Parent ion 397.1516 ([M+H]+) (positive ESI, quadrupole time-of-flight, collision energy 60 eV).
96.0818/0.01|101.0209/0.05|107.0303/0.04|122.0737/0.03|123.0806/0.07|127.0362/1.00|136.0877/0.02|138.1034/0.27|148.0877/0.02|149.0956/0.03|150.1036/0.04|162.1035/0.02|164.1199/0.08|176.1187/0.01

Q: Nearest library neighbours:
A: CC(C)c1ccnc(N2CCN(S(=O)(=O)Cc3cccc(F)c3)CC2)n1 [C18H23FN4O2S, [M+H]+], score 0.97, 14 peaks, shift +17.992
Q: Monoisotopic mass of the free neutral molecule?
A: 396.1432
Q: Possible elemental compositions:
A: C15H29ClF3O4P (-0.2 ppm), C14H25ClF4N2O4 (+1.1 ppm), C23H19F3N2O (-1.6 ppm), C18H22F2N4O2S (+3.0 ppm), C21H24F3O2P (-5.7 ppm); 142 CHNOPSFCl formulas within 10 ppm
Q: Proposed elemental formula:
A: C18H22F2N4O2S
Q: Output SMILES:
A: CC(C)c1ccnc(N2CCN(S(=O)(=O)Cc3c(F)cccc3F)CC2)n1
